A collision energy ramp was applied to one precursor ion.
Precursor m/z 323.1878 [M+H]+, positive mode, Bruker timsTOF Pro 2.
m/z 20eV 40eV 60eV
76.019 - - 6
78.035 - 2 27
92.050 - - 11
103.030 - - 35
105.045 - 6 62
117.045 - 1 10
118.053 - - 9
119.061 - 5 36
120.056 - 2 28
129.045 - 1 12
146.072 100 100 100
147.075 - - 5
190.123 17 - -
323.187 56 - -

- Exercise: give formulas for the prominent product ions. 190.123 C12H16NO+, 146.072 C8H8N3+, 129.045 C8H5N2+, 120.056 C6H6N3+, 119.061 C7H7N2+, 117.045 C7H5N2+, 105.045 C6H5N2+, 103.030 C6H3N2+
- Give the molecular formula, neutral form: C19H22N4O
- Predicted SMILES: CN(CC1OCCN(C)C1c1ccccc1)c1ncccc1C#N
- Name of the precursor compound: 2-[methyl({[(2S,3S)-4-methyl-3-phenylmorpholin-2-yl]methyl})amino]pyridine-3-carbonitrile
